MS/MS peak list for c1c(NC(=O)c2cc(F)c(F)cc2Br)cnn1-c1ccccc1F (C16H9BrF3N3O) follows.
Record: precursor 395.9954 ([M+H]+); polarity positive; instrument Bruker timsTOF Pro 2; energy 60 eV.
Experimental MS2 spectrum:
# M/Z,Relative,annotation
112.0123,0.23,
130.0228,0.03,
190.9308,0.56,C6H2BrF2+
218.9286,1.00,
CCS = 179.9
